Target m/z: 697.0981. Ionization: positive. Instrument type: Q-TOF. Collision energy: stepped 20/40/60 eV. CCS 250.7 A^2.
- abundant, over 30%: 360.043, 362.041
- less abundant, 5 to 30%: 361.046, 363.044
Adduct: [2M+Na]+
Formula: C16H16ClNO3S
